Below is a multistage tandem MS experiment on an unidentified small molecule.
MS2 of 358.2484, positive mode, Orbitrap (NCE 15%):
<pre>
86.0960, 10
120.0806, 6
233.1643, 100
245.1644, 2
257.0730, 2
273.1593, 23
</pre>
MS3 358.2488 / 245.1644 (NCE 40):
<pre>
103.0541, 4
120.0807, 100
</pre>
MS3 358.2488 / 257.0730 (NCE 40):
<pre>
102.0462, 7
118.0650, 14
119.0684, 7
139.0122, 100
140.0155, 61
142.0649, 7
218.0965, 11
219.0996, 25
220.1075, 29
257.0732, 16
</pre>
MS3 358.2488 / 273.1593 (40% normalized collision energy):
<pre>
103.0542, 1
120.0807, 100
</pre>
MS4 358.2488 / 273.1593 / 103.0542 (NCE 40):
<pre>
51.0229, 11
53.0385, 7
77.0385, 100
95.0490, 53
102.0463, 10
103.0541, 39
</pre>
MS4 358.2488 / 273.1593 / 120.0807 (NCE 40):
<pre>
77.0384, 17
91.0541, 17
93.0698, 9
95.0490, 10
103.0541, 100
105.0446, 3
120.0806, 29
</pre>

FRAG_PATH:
C21H32N3O2+, minus C6H11NO gives C15H21N2O+
C21H32N3O2+, minus C5H11N gives C16H21N2O2+, minus C8H14N2O2 gives C8H7+
C21H32N3O2+, minus C5H11N gives C16H21N2O2+, minus C8H11NO2 gives C8H10N+
1. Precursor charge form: [M+H]+
2. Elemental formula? C21H31N3O2
3. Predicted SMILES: O=C(NC1CCCCC1)NC(Cc1ccccc1)C(=O)N1CCCCC1
